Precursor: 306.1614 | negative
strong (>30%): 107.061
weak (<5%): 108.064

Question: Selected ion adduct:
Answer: [M-H]-
Question: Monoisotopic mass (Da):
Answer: 307.1685
Question: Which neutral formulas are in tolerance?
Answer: C19H21N3O (+0.7 ppm), C11H25N5O3S (+2.8 ppm), C9H22FN9S (-5.3 ppm), C14H27FNO3P (-8.4 ppm); 16 CHNOPSFCl formulas within 10 ppm
Question: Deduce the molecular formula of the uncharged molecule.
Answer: C19H21N3O
Question: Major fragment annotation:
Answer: 107.061 C6H7N2-
Question: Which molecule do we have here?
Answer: N-(2-methylpyridin-4-yl)-4-(phenylmethylidene)piperidine-1-carboxamide
Question: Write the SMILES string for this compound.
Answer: Cc1cc(NC(=O)N2CCC(=Cc3ccccc3)CC2)ccn1
Question: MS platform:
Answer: Bruker timsTOF Pro 2
Question: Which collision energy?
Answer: 40 eV
Question: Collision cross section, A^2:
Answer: 186.1
